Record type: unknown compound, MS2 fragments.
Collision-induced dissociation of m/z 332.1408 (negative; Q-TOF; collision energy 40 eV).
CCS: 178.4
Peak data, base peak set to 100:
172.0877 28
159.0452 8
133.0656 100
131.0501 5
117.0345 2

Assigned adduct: [M-H]-. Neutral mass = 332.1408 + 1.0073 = 333.1481 Da.
Note: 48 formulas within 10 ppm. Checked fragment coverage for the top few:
C13H19N9S -1.0 ppm, 100%
C20H19N3O2 +1.0 ppm, 100%
C15H22F3N3S -1.7 ppm, 100%
C10H17F2N9O2 +2.2 ppm, 100%
C15H20ClN7 +3.6 ppm, 100%
Tie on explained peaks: C20H19N3O2 vs C13H19N9S. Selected C20H19N3O2 at +1.0 ppm, RDBE 13.
Identify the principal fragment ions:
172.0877 C10H10N3-, loss of C10H8O2
159.0452 C10H7O2-, loss of C10H11N3
133.0656 C9H9O-, loss of C11H9N3O
131.0501 C9H7O-, loss of C11H11N3O
Bond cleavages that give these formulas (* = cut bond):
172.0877 *Nc1c(C)cnn1-c1ccccc1
159.0452 *C(=O)C1CCOc2ccccc21
133.0656 *C1CCOc2ccccc21
131.0501 *C1CCOc2ccccc21
Identified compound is N-(4-methyl-1-phenyl-1H-pyrazol-5-yl)-3,4-dihydro-2H-1-benzopyran-4-carboxamide; C20H19N3O2; Cc1cnn(-c2ccccc2)c1NC(=O)C1CCOc2ccccc21
